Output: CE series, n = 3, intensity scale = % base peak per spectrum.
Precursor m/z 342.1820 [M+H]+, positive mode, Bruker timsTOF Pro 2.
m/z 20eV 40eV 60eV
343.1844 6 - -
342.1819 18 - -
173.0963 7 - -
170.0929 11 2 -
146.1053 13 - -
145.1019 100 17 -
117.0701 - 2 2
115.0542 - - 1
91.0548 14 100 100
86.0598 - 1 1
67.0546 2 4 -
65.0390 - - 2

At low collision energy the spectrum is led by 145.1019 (C11H13+); at high energy, 91.0548 (C7H7+) takes over.
Question: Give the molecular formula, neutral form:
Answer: C19H23N3O3
Question: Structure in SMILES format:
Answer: Cc1nnc(C2CN(C(=O)C3(Cc4ccccc4)CCC3)CCO2)o1
